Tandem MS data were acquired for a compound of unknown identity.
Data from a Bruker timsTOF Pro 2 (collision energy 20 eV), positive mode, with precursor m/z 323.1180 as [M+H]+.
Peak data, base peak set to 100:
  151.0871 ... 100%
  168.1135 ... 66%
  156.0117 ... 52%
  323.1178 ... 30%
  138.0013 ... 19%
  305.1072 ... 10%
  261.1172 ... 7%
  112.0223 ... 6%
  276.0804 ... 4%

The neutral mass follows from [M+H]+ as 323.1180 - 1.0073 = 322.1107 Da.
Of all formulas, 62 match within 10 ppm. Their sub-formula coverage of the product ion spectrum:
C11H19FN4O4S -1.2 ppm, 90%
C12H12F2N8O +1.6 ppm, 88%
C14H18N4O3S +2.4 ppm, 98%
C10H17F2N6O2P -3.5 ppm, 85%
C9H19ClN8OS +5.0 ppm, 95%
C14H18N4O3S accounts for m/z 261.1172 as C13H17N4S+, something the runner-up C9H19ClN8OS cannot do.
Fragment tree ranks C14H18N4O3S first (+2.4 ppm, RDBE 8).
Annotated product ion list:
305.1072 C14H17N4O2S+, loss of water (H2O)
168.1135 C8H14N3O+, loss of C6H5NO2S
156.0117 C6H6NO2S+, loss of C8H13N3O
151.0871 C8H11N2O+, loss of C6H8N2O2S
138.0013 C6H4NOS+, loss of C8H15N3O2
Portions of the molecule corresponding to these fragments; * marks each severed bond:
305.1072 *C(=O)c1csc(CCNC(=O)c2cc(C(C)C)n(C)n2)n1
168.1135 *NC(=O)c1cc(C(C)C)n(C)n1
156.0117 *CCc1nc(C(=O)O)cs1
151.0871 *C(=O)c1cc(C(C)C)n(C)n1
In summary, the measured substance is CC(C)c1cc(C(=O)NCCc2nc(C(=O)O)cs2)nn1C, of composition C14H18N4O3S.
